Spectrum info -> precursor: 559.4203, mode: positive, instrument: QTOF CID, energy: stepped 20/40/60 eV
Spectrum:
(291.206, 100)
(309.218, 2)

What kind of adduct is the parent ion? [2M+Na]+. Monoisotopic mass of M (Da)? 268.2151. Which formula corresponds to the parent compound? C15H28N2O2.
